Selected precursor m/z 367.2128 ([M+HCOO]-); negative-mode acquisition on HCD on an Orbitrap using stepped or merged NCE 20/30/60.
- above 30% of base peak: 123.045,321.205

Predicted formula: C19H30O4. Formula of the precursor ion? C20H31O6-. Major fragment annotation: 123.045 C7H7O2-. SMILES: c1c(O)cc(O)cc1CC(=O)CCCCCCCCCC(C)O.
